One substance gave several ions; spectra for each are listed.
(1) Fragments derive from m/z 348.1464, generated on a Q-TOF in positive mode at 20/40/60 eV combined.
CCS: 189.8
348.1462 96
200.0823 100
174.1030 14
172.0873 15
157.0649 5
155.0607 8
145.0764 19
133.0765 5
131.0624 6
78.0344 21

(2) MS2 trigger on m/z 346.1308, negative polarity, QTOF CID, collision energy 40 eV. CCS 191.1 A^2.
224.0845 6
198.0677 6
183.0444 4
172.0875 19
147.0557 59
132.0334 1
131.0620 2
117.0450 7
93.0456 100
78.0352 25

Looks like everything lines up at 347.1391 from 348.1464 as [M+H]+, 347.1381 from 346.1308 as [M-H]- neutral.
1. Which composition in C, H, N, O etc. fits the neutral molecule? C19H17N5O2
2. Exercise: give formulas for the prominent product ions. from the [M-H]- precursor, 172.0875 C10H10N3-; 147.0557 C8H7N2O-; 117.0450 C7H5N2-; 93.0456 C5H5N2-; 78.0352 C5H4N-
3. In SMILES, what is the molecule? CCc1c(C(=O)Nc2ccc3nc(C)oc3c2)cnn1-c1ccccn1
